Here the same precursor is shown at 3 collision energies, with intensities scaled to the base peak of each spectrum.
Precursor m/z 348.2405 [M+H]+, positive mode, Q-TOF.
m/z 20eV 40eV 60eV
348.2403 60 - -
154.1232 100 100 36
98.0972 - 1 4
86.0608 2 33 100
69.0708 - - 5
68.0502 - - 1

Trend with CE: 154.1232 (C9H16NO+) dominant early, 86.0608 (C4H8NO+) dominant late.
{"fragments": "154.1232 C9H16NO+; 86.0608 C4H8NO+", "formula": "C18H29N5O2", "smiles": "O=C(C1COCCN1C1CCCC1)N1CCC(Cn2cncn2)CC1"}
